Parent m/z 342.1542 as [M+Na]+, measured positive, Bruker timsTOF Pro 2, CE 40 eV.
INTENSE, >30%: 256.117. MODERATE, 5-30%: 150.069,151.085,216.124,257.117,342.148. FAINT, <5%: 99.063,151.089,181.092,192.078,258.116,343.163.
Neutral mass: 319.1644. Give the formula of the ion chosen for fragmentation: C15H21N5NaO3+. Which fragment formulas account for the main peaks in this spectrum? 256.117 C11H15N5NaO+, 216.124 C11H14N5+. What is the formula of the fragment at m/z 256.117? C11H15N5NaO+. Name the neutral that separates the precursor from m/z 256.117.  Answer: C4H6O2. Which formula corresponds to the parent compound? C15H21N5O3. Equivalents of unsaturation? 8. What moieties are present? carboxylic acid; amide; pyrazole. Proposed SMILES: CC(C)(C)c1cc(C(=O)Nc2ccn(C(C)(C)C(=O)O)n2)[nH]n1.
